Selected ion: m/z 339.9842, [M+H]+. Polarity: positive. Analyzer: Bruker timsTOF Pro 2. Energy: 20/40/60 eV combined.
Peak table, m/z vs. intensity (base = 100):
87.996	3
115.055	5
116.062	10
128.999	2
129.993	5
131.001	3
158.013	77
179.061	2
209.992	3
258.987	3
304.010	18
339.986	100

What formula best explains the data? C13H11BrClN3O
Structure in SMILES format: O=c1[nH]ncc(N2CCc3cc(Br)ccc3C2)c1Cl
